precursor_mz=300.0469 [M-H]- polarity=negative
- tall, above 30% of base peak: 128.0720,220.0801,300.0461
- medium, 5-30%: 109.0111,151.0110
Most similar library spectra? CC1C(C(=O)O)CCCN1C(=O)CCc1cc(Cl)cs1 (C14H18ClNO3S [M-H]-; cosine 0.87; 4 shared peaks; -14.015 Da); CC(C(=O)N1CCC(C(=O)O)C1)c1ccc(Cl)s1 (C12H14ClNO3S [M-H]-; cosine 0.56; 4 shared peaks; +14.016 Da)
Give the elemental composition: C13H16ClNO3S
What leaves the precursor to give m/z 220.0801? CHClO2
SMILES: O=C(O)C1CCCN(C(=O)CCc2cc(Cl)cs2)C1
MS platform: Bruker timsTOF Pro 2
CE: 20/40/60 eV combined
Collision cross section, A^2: 181.0
